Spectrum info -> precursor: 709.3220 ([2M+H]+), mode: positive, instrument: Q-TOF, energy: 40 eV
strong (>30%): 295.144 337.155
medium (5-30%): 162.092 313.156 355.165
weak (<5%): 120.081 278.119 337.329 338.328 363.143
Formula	C20H22N2O4
Smiles	c1ccc(C(C)NC(=O)CCc2ccc(C(=O)O)cc2)cc1NC(C)=O
